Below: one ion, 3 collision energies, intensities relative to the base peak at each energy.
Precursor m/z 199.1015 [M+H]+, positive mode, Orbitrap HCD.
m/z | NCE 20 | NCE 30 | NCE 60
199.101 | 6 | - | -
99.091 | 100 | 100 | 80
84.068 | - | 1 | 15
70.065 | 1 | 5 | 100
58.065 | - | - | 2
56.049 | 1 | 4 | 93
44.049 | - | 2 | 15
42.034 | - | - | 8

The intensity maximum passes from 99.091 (C5H11N2+) at low energy to 70.065 (C4H8N+) at high energy.
{"fragments": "99.091 C5H11N2+; 84.068 C4H8N2+; 70.065 C4H8N+; 56.049 C3H6N+; 44.049 C2H6N+", "formula": "C8H14N4S", "smiles": "n1nc(CN2CCNCC2)sc1C", "name": "1-[(5-METHYL-1,3,4-THIADIAZOL-2-YL)METHYL]PIPERAZINE"}
